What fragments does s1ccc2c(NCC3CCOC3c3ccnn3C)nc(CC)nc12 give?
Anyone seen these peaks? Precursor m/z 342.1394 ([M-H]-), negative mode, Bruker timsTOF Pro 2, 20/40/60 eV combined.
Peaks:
#m/e | norm. int.
95.991 | 5
121.994 | 3
123.002 | 8
178.045 | 95
342.140 | 100
CCS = 183.1
